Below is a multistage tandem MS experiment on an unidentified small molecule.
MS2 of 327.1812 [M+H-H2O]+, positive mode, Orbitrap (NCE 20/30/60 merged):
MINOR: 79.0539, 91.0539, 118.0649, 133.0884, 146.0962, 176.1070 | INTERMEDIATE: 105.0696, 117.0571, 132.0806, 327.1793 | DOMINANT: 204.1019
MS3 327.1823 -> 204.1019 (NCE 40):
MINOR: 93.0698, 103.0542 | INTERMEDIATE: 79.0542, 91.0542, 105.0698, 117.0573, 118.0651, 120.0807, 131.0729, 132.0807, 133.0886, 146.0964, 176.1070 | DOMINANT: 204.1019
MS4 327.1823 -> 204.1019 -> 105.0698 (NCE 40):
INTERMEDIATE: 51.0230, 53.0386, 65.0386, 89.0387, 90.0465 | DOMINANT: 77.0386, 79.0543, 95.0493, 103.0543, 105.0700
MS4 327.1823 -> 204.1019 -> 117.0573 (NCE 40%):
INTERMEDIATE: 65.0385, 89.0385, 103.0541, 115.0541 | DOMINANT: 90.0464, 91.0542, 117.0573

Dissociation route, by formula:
C18H23N4O2+ -(C6H9N3)-> C12H14NO2+ -(C4H7O2)-> C8H7N+
Formula: C18H24N4O3
Smiles: Cc1cc(C(=O)NCC(O)c2ccnn2C)ccc1N1CCOCC1
